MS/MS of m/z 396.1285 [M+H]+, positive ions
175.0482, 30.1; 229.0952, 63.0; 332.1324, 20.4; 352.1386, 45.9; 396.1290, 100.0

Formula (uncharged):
C17H16F3N5O3
What's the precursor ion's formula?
C17H17F3N5O3+
Major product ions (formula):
352.1386 C16H17F3N5O+; 229.0952 C11H12F3N2+; 175.0482 C7H6F3N2+
What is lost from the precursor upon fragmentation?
CO2 (carbon dioxide) to 352.1386
Unsaturation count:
11
Which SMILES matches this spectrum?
O=C(O)c1cnc(C(=O)NC2CCN(c3ccc(C(F)(F)F)cn3)CC2)cn1
MS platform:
Bruker timsTOF Pro 2
Energy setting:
20 eV
Collision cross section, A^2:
195.1
